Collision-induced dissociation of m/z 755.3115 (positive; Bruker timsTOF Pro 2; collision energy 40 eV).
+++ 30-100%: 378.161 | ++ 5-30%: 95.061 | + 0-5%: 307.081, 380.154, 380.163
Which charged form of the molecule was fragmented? [2M+H]+. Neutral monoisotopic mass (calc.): 377.1522. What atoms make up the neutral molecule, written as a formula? C17H23N5O3S. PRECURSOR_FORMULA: C34H47N10O6S2+. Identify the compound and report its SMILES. Cn1ccnc1CN(C1CC1)S(=O)(=O)c1c[nH]c(C(=O)N2CCCC2)c1.
